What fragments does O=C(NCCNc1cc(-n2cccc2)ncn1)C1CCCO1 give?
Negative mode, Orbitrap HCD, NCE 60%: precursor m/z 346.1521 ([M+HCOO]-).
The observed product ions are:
x = [41.998, 44.998, 84.045, 114.055, 159.067, 202.109]
intensity = [3, 43, 5, 7, 100, 6]
